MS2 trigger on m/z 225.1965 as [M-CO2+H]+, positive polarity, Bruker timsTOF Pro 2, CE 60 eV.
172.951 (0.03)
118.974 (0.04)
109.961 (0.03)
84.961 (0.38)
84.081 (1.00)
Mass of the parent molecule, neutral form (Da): 268.1787. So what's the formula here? C14H24N2O3. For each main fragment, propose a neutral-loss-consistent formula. 84.081 C5H10N+. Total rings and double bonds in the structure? 4. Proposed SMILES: CN(C(=O)CN1CCC(C(=O)O)C1)C1CCCCC1.
